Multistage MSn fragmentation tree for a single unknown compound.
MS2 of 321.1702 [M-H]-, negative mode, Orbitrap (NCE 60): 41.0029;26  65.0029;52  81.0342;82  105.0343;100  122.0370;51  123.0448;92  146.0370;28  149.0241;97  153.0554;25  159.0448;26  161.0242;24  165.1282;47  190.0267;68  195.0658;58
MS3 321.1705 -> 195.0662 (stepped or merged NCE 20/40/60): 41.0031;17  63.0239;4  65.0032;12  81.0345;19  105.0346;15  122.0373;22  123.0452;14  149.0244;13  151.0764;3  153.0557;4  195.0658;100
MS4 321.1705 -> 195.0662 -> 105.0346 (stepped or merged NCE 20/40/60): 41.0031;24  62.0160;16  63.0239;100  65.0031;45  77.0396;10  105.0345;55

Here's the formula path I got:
C18H25O5- -(C8H14O)-> C10H11O4- -(C3H6O3)-> C7H5O-
{"formula": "C18H26O5", "smiles": "O(CC)C(=O)Cc1cc(O)cc(O)c1C(=O)CCCCCCC", "name": "Cytosporone b", "main_family": "Diaporthaceae"}
